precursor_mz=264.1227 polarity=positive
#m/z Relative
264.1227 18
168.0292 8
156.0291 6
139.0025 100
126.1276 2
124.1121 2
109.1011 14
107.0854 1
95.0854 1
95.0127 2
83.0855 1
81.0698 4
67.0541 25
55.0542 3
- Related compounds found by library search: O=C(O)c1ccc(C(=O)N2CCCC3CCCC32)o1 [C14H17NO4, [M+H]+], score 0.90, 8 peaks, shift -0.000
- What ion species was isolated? [M+H]+
- Formula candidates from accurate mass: C14H17NO4 (-1.3 ppm), C7H17N7O2S (-3.9 ppm), C7H14FN7O3 (+4.6 ppm); 8 CHNOPSFCl formulas within 5 ppm
- Determine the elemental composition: C14H17NO4
- Assign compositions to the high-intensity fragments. 168.0292 C7H6NO4+, 156.0291 C6H6NO4+, 139.0025 C6H3O4+, 109.1011 C8H13+, 67.0541 C5H7+
- Which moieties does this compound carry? carboxylic acid; amide; pyrrolidine; furan
- Deduced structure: O=C(O)c1ccc(C(=O)N2CC3CCCCC3C2)o1
- MS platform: Orbitrap ID-X
- CE: NCE 45
